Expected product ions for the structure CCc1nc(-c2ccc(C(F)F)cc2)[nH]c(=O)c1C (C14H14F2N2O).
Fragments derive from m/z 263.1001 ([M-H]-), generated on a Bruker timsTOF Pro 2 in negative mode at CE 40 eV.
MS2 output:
strong (>30%): 223.088 243.094
medium (5-30%): 120.025 175.031 187.068 208.064 213.046 214.054 228.070 263.100
weak (<5%): 129.046 134.041 149.052 159.037 160.056 248.076
Ion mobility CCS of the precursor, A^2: 172.1
